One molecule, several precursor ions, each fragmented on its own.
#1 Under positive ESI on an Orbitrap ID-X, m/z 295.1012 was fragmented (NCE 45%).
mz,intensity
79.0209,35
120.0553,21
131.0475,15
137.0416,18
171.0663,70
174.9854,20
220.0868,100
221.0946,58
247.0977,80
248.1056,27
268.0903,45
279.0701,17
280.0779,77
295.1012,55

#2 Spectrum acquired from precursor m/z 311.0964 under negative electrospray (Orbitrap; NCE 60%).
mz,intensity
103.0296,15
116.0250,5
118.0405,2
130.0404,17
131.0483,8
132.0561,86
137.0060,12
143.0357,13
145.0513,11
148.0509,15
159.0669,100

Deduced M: 312.1045 from 295.1012 as [M+H-H2O]+; 312.1037 from 311.0964 as [M-H]-.
FORMULA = C16H16N4OS
FRAGMENTS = from the [M+H-H2O]+ precursor, 280.0779 C15H12N4S+; 248.1056 C15H12N4+; 247.0977 C15H11N4+; 171.0663 C9H7N4+; 137.0416 C8H9S+
SMILES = CSc1ccc(C(O)CNc2ncnc3ncccc23)cc1
